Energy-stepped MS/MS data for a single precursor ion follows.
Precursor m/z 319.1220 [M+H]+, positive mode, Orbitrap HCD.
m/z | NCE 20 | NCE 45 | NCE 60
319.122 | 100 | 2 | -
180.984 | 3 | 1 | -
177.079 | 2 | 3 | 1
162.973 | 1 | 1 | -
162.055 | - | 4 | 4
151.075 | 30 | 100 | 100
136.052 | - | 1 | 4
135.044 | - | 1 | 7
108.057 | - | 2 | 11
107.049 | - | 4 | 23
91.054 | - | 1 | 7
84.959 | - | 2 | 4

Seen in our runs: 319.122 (C15H19N4O2S+) tops the low-energy scan, 151.075 (C9H11O2+) tops the high-energy scan.
{"formula": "C15H18N4O2S", "smiles": "COc1ccc(Cc2nn3c(C(C)C)nnc3s2)cc1OC"}
